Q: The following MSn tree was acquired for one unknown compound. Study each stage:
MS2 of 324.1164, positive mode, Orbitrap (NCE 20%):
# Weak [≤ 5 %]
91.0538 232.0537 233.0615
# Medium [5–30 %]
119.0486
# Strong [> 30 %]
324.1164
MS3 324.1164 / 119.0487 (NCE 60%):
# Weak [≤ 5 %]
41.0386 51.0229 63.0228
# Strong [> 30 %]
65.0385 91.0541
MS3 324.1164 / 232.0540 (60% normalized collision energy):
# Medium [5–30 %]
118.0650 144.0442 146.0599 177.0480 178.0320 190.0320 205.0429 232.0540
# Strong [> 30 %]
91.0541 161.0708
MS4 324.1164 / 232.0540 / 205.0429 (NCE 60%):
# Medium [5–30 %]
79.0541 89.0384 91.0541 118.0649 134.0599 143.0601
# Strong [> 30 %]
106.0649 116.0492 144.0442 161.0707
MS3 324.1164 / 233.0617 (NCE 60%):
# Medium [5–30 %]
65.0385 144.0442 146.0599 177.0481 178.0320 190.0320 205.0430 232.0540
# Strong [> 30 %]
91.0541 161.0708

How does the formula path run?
C18H18N3OS+, minus C10H11N3S gives C8H7O+
C18H18N3OS+, minus C7H8 gives C11H10N3OS+, minus CHN gives C10H9N2OS+
C18H18N3OS+, minus C7H7 gives C11H11N3OS+
Question: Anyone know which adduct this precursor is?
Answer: [M+H]+
Question: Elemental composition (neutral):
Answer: C18H17N3OS
Question: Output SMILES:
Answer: Cc1ccc(C(=O)c2sc(NCc3ccccc3)nc2N)cc1
